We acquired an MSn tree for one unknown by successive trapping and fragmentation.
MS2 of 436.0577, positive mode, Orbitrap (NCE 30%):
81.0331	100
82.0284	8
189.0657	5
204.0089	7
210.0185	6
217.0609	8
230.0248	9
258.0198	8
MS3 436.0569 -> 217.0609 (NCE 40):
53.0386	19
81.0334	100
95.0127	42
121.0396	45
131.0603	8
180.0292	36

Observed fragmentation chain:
C19H13F3N3O4S+ -(C8H4F3NOS)-> C11H9N2O3+
ADDUCT: [M+H]+
FORMULA: C19H12F3N3O4S
SMILES: O=C(c1cc(-c2ccco2)on1)N1CC(Oc2nc3c(C(F)(F)F)cccc3s2)C1
